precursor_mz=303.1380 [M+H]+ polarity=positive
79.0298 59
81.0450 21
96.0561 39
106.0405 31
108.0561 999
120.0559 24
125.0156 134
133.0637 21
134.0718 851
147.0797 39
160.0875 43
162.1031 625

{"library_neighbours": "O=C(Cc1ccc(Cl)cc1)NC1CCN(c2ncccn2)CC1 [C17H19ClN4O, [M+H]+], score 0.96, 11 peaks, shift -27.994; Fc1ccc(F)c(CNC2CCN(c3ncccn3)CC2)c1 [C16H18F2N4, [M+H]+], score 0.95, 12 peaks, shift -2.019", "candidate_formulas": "C16H19ClN4 (+3.0 ppm), C11H25ClFN2O2P (-6.3 ppm), C13H19FN2O5 (+9.7 ppm); 39 CHNOPSFCl formulas within 10 ppm", "formula": "C16H19ClN4", "fragments": "162.1031 C9H12N3+, 134.0718 C7H8N3+, 108.0561 C5H6N3+", "diagnostic_ions": "125.0156 = chlorobenzyl", "rdbe": "9", "groups": "secondary amine, benzene ring, piperidine, pyrimidine, aryl chloride", "smiles": "Clc1ccccc1CNC1CCN(c2ncccn2)CC1", "instrument": "Bruker timsTOF Pro 2", "collision_energy": "40 eV"}
